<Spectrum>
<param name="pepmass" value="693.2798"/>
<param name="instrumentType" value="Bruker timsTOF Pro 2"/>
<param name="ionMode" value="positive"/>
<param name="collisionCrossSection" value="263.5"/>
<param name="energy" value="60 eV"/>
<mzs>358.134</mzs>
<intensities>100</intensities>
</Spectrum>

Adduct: [2M+Na]+
Neutral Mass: 335.1445
Formula: C17H19F2N3O2
Precursor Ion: C34H38F4N6NaO4+
